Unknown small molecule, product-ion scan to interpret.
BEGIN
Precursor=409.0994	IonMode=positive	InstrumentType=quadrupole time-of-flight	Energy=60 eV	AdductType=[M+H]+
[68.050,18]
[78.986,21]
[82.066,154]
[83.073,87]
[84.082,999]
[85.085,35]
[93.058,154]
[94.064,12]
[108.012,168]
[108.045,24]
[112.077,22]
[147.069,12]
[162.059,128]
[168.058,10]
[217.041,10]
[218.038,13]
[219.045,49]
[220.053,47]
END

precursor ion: C19H22ClN2O4S+
diagnostic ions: 84.082 = tetrahydropyridinium (piperidine type)
formula: C19H21ClN2O4S
rdbe: 10
groups: amide; sulfonamide; benzene ring; piperidine; aryl chloride
smiles: C1CC(C(=O)Nc2ccc(Oc3ccccc3Cl)cc2)CCN1S(C)(=O)=O
